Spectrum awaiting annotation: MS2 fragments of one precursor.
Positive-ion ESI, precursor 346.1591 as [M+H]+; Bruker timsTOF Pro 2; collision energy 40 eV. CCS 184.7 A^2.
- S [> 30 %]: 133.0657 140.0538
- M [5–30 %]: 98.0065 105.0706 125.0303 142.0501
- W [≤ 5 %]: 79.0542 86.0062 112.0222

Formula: C18H23N3O2S
Groups: amide; benzene ring; thiazole
Name: 2-[(3,5-dimethylphenyl)formamido]-N-[2-(1,3-thiazol-2-yl)butan-2-yl]acetamide
Smiles: CCC(C)(NC(=O)CNC(=O)c1cc(C)cc(C)c1)c1nccs1
